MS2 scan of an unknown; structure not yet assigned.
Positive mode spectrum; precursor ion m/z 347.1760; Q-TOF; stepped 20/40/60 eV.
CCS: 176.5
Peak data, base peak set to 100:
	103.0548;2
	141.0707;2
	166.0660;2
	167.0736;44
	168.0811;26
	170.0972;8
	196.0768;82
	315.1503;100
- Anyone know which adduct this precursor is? [M+H]+
- Empirical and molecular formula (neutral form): C22H22N2O2
- Identify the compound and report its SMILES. COC(C)c1cccc(NC(=O)c2cccc(-c3ccccn3)c2C)c1
